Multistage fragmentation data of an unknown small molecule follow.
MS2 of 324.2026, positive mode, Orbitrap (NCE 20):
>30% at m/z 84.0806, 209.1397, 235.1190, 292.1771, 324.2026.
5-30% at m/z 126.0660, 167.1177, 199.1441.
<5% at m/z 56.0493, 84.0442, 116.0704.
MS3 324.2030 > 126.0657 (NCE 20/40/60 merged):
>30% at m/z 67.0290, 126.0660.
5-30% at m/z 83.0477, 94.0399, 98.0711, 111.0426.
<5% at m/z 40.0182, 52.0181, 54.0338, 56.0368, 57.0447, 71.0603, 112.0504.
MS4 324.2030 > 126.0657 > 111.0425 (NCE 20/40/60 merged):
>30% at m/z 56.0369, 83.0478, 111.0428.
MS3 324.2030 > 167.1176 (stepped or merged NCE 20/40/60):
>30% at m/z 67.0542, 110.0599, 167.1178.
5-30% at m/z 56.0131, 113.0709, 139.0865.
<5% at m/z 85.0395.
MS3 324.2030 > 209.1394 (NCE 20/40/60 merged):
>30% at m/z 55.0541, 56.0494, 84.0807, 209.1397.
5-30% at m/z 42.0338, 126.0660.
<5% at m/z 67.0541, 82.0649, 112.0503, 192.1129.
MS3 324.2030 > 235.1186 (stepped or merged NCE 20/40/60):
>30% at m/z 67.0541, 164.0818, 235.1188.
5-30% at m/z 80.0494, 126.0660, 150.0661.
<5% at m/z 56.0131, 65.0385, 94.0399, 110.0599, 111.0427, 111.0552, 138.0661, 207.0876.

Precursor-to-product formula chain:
C15H26N5O3+ -(C10H18N2O2)-> C5H8N3O+ -(CH3)-> C4H5N3O+
C15H26N5O3+ -(C6H11N3O2)-> C9H15N2O+
C15H26N5O3+ -(C5H9NO2)-> C10H17N4O+
C15H26N5O3+ -(C4H11NO)-> C11H15N4O2+
{"adduct": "[M+H]+", "formula": "C15H25N5O3", "name": "N-(3-METHOXYPROPYL)-4-[(3-METHOXYPYRAZIN-2-YL)AMINO]PIPERIDINE-1-CARBOXAMIDE", "smiles": "COCCCNC(=O)N1CCC(Nc2nccnc2OC)CC1"}
